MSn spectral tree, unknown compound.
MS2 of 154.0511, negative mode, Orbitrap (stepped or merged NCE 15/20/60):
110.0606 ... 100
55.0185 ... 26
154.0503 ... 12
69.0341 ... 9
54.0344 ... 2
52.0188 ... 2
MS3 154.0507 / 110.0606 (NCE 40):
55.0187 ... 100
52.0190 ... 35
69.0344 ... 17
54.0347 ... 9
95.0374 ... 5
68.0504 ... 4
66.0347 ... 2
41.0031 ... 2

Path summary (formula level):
C7H8NO3-, minus CO2 gives C6H8NO-
Adduct	[M-H]-
Formula	C7H9NO3
Smiles	CCc1nc(C)c(C(=O)O)o1
